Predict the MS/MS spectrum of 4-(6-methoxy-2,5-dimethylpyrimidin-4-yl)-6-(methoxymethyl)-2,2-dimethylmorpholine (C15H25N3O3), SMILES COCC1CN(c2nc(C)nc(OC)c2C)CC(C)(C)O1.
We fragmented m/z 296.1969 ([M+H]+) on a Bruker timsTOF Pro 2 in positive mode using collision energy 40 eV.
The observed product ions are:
over 30%: 166.0979 [C8H12N3O+] 192.1137 [C10H14N3O+] | 5 to 30%: 137.0711 [C7H9N2O+] 152.0818 [C7H10N3O+] 164.0829 [C8H10N3O+] 176.0825 [C9H10N3O+] 178.0979 [C9H12N3O+] 196.1090 [C9H14N3O2+] 204.1133 [C11H14N3O+] 208.1083 [C10H14N3O2+] 208.1448 [C11H18N3O+] 220.1452 [C12H18N3O+] 224.1401 [C11H18N3O2+] 296.1968 [C15H26N3O3+]
CCS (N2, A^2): 165.4
